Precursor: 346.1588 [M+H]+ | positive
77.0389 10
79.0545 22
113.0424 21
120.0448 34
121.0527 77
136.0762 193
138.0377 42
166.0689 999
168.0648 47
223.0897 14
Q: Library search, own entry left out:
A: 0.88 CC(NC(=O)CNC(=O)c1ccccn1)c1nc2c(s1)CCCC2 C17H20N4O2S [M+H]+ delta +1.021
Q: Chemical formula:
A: C18H23N3O2S
Q: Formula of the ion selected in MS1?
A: C18H24N3O2S+
Q: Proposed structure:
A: COc1ccccc1NCC(=O)NC(C)c1nc2c(s1)CCCC2
Q: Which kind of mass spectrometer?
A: Bruker timsTOF Pro 2
Q: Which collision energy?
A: 40 eV
Q: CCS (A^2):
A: 184.1
